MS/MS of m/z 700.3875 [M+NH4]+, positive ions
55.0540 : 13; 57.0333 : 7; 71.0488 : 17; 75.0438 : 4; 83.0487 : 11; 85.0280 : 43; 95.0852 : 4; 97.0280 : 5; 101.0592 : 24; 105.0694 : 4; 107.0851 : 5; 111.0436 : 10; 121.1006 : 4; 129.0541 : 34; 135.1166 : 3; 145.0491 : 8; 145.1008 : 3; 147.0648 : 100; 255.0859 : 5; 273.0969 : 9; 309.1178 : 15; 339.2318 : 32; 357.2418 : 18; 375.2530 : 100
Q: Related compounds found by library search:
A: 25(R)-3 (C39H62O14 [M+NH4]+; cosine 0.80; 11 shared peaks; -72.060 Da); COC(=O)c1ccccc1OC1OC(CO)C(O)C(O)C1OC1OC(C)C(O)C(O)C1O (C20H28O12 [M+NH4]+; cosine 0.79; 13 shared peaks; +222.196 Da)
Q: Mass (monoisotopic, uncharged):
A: 682.3564
Q: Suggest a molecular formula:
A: C35H54O13
Q: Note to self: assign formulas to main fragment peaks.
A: 375.2530 C23H35O4+, 339.2318 C23H31O2+, 147.0648 C6H11O4+, 129.0541 C6H9O3+, 85.0280 C4H5O2+
Q: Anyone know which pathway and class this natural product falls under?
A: Terpenoids; Steroids; Cardenolides
Q: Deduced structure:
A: CC1OC(OC2CCC3(C)C(CCC4C3CCC3(C)C(C5=CC(=O)OC5)CCC43O)C2)C(OC2OC(CO)C(O)C(O)C2O)C(O)C1O
Q: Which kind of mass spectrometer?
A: Orbitrap ID-X
Q: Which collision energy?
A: merged NCE 15/20/60
